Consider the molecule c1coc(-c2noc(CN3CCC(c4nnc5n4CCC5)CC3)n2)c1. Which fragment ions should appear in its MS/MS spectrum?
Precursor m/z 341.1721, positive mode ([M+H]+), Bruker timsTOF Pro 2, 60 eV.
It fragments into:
82.0621/5
94.0651/9
96.0815/100
97.0784/4
136.0878/9
176.1210/6
178.1348/4
